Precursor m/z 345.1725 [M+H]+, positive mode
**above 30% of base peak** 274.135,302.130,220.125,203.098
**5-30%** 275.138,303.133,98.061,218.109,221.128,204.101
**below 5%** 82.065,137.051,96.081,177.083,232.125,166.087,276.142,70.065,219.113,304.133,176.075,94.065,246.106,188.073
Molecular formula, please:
C18H21FN4O2
How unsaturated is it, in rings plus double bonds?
10
Proposed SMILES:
CN1CC(C(=O)N2CCC(c3nc4c(F)cccc4[nH]3)CC2)CC1=O
Instrument:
Bruker timsTOF Pro 2
Energy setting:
40 eV
Collision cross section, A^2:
175.8
